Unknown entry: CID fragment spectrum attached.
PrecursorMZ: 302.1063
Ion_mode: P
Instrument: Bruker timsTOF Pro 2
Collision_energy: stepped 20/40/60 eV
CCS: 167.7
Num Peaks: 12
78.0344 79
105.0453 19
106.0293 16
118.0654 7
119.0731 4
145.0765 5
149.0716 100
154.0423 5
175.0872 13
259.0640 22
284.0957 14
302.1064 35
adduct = [M+H]+
formula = C16H16ClN3O
smiles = O=C(c1ccccn1)N1CCN(c2cccc(Cl)c2)CC1
name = 1-(3-chlorophenyl)-4-(pyridine-2-carbonyl)piperazine
